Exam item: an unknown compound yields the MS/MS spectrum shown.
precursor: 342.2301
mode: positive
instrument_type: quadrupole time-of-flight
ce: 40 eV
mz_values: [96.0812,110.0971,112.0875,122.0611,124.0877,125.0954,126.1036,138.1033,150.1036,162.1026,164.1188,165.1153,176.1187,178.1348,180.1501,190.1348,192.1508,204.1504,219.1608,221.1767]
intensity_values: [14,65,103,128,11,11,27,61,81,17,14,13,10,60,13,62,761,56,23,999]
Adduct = [M+H]+
Fragments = 221.1767 C12H21N4+; 192.1508 C11H18N3+; 190.1348 C11H16N3+; 150.1036 C8H12N3+; 138.1033 C7H12N3+; 122.0611 C7H8NO+; 112.0875 C5H10N3+; 110.0971 C7H12N+
Formula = C19H27N5O
Rdbe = 9
Smiles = Cc1cc(C)c(C(=O)N2CC(c3nc(C(C)C)n[nH]3)C(C3CC3)C2)[nH]1
